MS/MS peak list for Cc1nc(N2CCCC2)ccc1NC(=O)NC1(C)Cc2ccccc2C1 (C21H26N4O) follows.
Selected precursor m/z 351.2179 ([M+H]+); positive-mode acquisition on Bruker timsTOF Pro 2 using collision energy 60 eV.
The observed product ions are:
mz:162.067 | I:999 | label:C8H8N3O+; mz:202.098 | I:628 | label:C11H12N3O+; mz:204.114 | I:556 | label:C11H14N3O+; mz:133.040 | I:211 | label:C7H5N2O+; mz:105.045 | I:91 | label:C6H5N2+; mz:150.067 | I:65 | label:C7H8N3O+; mz:136.088 | I:64 | label:C7H10N3+; mz:174.067 | I:62 | label:C9H8N3O+; mz:176.119 | I:50 | label:C10H14N3+; mz:176.082 | I:42 | label:C9H10N3O+; mz:135.056 | I:40 | label:C7H7N2O+; mz:178.134 | I:37 | label:C10H16N3+
Collision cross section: 195.2
